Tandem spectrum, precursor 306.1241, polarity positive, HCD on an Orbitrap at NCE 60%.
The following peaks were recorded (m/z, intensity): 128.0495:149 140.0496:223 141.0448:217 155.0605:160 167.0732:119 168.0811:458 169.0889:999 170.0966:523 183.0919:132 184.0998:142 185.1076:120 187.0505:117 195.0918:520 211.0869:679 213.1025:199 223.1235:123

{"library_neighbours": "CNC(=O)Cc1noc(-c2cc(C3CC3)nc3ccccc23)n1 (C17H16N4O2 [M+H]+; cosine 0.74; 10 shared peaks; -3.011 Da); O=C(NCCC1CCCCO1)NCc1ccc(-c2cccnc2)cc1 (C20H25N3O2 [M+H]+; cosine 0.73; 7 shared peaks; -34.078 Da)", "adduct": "[M+H]+", "neutral_mass": "305.1164", "candidate_formulas": "C18H15N3O2 (+1.3 ppm), C13H18F3N3S (-1.7 ppm), C13H16ClN7 (+4.1 ppm); 20 CHNOPSFCl formulas within 5 ppm", "formula": "C18H15N3O2", "groups": "amide; benzene ring; pyridine; furan", "smiles": "c1(C2CC2)cc(C(=O)NN=Cc2ccoc2)c2ccccc2n1"}
